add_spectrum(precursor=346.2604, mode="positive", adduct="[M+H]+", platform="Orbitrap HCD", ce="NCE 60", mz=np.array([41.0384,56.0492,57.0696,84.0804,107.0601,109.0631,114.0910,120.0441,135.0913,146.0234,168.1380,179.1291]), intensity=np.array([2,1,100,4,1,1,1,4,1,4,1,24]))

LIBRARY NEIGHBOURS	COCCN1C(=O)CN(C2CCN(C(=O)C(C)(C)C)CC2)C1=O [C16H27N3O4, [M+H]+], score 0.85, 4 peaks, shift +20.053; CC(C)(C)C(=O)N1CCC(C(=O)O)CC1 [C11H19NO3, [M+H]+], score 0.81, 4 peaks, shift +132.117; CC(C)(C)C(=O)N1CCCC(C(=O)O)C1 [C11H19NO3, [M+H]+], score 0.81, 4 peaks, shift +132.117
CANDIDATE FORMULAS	C19H31N5O (+0.8 ppm), C16H32FN5O2 (-2.5 ppm), C14H31F4N5 (+4.5 ppm), C18H36ClN3O (-4.5 ppm), C18H35NO5 (+4.6 ppm); 7 CHNOPSFCl formulas within 5 ppm
FORMULA	C19H31N5O
FRAGMENTS	179.1291 C9H15N4+; 84.0804 C5H10N+; 57.0696 C4H9+
SMILES	CN(C)c1cc(N(C2CC2)C2CCN(C(=O)C(C)(C)C)CC2)ncn1
